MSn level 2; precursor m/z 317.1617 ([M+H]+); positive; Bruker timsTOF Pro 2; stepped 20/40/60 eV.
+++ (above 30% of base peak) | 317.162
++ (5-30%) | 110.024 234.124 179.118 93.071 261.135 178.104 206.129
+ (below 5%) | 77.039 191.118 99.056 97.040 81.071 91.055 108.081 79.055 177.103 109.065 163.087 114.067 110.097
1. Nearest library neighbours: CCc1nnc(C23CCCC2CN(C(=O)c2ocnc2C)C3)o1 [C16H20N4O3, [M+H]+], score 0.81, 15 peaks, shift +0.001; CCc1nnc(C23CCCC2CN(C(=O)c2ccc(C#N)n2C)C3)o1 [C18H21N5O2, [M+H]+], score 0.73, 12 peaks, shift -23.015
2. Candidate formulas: C16H20N4O3 (+2.8 ppm), C13H24ClF3N2O (+4.7 ppm), C11H20F4N4O2 (+6.9 ppm), C9H17FN10O2 (+7.7 ppm); 36 CHNOPSFCl formulas within 10 ppm
3. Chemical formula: C16H20N4O3
4. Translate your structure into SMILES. CCc1nnc(C23CCCC2CN(C(=O)c2nocc2C)C3)o1
5. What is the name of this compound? 2-[(3aR,6aR)-2-(4-methyl-1,2-oxazole-3-carbonyl)-octahydrocyclopenta[c]pyrrol-3a-yl]-5-ethyl-1,3,4-oxadiazole
